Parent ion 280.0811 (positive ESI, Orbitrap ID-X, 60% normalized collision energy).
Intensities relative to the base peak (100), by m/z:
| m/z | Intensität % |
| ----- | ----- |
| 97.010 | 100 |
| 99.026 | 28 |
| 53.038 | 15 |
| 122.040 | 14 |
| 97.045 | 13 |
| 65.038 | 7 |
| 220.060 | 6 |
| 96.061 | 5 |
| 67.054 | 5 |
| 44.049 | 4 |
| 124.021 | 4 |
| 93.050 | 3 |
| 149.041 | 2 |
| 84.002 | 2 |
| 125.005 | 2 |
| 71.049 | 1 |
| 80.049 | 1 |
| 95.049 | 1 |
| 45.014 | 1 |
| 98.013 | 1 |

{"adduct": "[M+H-H2O]+", "formula": "C12H16BNO5S", "rdbe": "6", "name": "Vaborbactam", "smiles": "O=C(O)CC1CCC(NC(=O)Cc2cccs2)B(O)O1"}
